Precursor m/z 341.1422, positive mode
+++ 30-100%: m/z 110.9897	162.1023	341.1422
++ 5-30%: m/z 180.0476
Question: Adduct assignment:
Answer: [M+H]+
Question: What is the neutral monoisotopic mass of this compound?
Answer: 340.1358
Question: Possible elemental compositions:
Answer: C18H20N4OS (-2.5 ppm), C12H19F3N4O4 (-2.7 ppm), C11H25N4O4PS (+4.4 ppm); 31 CHNOPSFCl formulas within 5 ppm
Question: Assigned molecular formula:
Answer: C18H20N4OS
Question: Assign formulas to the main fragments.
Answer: 180.0476 C9H10NOS+, 162.1023 C9H12N3+, 110.9897 C5H3OS+
Question: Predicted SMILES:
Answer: n1(C2CCN(C(=O)c3ccsc3)C2)c(CCC)nc2cccnc21
Question: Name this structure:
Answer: 3-{2-PROPYL-3H-IMIDAZO[4,5-B]PYRIDIN-3-YL}-1-(THIOPHENE-3-CARBONYL)PYRROLIDINE
Question: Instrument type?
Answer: Orbitrap ID-X
Question: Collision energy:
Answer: NCE 30%
